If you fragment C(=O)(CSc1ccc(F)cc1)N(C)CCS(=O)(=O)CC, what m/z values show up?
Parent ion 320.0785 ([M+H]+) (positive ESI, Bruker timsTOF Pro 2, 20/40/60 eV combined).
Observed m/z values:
```text
x=81.001 y=4 = CH5O2S+
x=109.032 y=6 = C3H9O2S+
x=141.017 y=24 = C7H6FS+
x=152.074 y=100 = C5H14NO2S+
x=164.075 y=3 = C6H14NO2S+
x=320.078 y=3 = C13H19FNO3S2+
```
